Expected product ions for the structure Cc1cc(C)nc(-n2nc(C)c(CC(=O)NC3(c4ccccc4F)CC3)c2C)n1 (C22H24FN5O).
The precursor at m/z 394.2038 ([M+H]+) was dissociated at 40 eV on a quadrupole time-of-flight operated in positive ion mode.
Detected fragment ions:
215.130 100
243.125 12 C13H15N4O+
175.111 10
174.104 8
152.088 8 C9H11FN+
394.205 7 C22H25FN5O+
135.062 4 C9H8F+
188.120 3
201.115 2
